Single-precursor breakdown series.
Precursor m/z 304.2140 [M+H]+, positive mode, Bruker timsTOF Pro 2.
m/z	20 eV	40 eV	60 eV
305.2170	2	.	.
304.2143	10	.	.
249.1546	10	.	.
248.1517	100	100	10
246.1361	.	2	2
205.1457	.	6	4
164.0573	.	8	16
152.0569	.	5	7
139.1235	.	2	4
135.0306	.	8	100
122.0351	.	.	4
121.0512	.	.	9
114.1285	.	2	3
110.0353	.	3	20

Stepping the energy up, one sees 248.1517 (C12H18N5O+) lose its lead to 135.0306 (C5H3N4O+).
Question: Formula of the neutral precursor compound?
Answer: C16H25N5O
Question: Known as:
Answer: 1-tert-butyl-6-(3-ethylpiperidin-1-yl)-1H,4H,5H-pyrazolo[3,4-d]pyrimidin-4-one
Question: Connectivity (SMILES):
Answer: C1CCN(c2nc3c(cnn3C(C)(C)C)c(=O)[nH]2)CC1CC
